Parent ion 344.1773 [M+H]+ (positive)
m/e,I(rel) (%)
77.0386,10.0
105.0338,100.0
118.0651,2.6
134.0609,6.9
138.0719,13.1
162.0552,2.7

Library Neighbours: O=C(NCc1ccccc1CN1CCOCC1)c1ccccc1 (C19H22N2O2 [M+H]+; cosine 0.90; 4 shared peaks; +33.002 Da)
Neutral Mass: 343.1696
Formula: C19H22FN3O2
Diagnostic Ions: 105.0338 = benzoyl, 77.0386 = phenyl
Smiles: CN(C)C(CNC(=O)CNC(=O)c1ccccc1)c1cccc(F)c1
Instrument: Bruker timsTOF Pro 2
Collision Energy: 40 eV
Ccs: 179.8
